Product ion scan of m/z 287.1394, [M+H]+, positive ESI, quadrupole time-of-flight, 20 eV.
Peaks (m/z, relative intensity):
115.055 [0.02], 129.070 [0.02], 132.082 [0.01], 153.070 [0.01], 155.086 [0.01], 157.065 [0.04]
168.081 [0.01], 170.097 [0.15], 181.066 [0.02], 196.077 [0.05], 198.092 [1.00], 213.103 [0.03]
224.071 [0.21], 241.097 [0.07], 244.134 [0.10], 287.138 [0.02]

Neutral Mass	286.1317
Precursor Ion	C16H19N2O3+
Fragments	244.134 C15H18NO2+, 241.097 C14H13N2O2+, 224.071 C14H10NO2+, 213.103 C13H13N2O+, 198.092 C13H12NO+, 196.077 C13H10NO+, 170.097 C12H12N+
Neutral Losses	CHNO (isocyanic acid) to 244.134; C2H6O (ethanol) to 241.097; C3H6O2 (C3H6O2 (methyl acetate or propionic acid)) to 213.103
Formula	C16H18N2O3
Rdbe	9
Groups	ester, urea, benzene ring
Smiles	c1(C=CC2NC(=O)NC(C)=C2C(=O)OCC)ccccc1
